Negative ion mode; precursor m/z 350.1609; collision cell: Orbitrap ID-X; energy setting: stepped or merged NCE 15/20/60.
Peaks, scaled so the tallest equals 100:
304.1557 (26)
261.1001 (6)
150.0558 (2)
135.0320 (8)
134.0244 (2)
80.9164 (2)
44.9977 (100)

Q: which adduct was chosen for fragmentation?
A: [M+HCOO]-
Q: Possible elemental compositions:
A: C17H23NO4 (0.0 ppm), C12H24ClN5O2 (+2.8 ppm), C11H24N5O3P (+3.3 ppm), C18H24FNS (+4.4 ppm); 10 CHNOPSFCl formulas within 5 ppm
Q: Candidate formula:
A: C17H23NO4
Q: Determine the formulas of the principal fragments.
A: 304.1557 C17H22NO4-; 261.1001 C14H15NO4-
Q: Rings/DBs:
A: 7
Q: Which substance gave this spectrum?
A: (2RS,3SR)-2-ethyl-N-[(4S)-6-methoxy-3,4-dihydro-2H-1-benzopyran-4-yl]oxolane-3-carboxamide
Q: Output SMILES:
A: CCC1OCCC1C(=O)NC1CCOc2ccc(OC)cc21
